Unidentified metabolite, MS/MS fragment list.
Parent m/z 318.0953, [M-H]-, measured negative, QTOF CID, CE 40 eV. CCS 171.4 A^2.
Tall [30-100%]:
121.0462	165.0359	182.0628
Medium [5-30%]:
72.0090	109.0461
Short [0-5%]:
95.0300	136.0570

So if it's [M-H]-, the molecule itself is 318.0953 + 1.0073 = 319.1026 Da.
Elemental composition C17H15F2NO3 (+1.8 ppm, RDBE 10), picked from 56 formulas within 10 ppm.
So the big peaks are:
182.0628 C9H9FNO2-, loss of C8H5FO
165.0359 C9H6FO2-, loss of C8H8FNO
121.0462 C8H6F-, loss of C9H8FNO3
109.0461 C7H6F-, loss of C10H8FNO3
72.0090 C2H2NO2-, loss of C15H12F2O
Fragment-to-structure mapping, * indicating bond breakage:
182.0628 *NC(Cc1ccc(F)cc1)C(=O)O
165.0359 *C(Cc1ccc(F)cc1)C(=O)O
121.0462 *C(*)Cc1ccc(F)cc1
72.0090 *NC(*)C(=O)O
Hence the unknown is O=C(Cc1cccc(F)c1)NC(Cc1ccc(F)cc1)C(=O)O, corresponding to C17H15F2NO3.
